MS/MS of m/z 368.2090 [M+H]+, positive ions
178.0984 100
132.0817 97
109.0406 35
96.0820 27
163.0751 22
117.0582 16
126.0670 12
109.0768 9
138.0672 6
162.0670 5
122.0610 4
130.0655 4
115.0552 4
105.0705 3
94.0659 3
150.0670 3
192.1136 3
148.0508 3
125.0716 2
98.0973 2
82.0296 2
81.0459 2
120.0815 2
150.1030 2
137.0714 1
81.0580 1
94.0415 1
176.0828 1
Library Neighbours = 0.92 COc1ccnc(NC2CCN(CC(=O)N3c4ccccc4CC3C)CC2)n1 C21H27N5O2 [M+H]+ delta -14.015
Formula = C20H25N5O2
Precursor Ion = C20H26N5O2+
Fragments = 178.0984 C9H12N3O+, 138.0672 C6H8N3O+, 132.0817 C9H10N+, 126.0670 C5H8N3O+, 117.0582 C8H7N+, 109.0768 C6H9N2+, 109.0406 C5H5N2O+, 96.0820 C6H10N+
Name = 1-(2,3-dihydro-1H-indol-1-yl)-2-{4-[(4-methoxypyrimidin-2-yl)amino]piperidin-1-yl}ethan-1-one
Smiles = COc1ccnc(NC2CCN(CC(=O)N3CCc4ccccc43)CC2)n1
Instrument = Bruker timsTOF Pro 2
Collision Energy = 60 eV
Ccs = 190.8
